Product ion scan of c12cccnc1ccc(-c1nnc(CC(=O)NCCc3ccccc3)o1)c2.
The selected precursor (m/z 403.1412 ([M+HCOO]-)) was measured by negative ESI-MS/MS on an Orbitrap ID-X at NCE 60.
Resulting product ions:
41.9980  51 CNO-
44.9977  45
83.0245  24 C3H3N2O-
128.0499  19 C9H6N-
140.0498  100
168.0559  21 C10H6N3-
187.0868  16
210.0665  13 C12H8N3O-
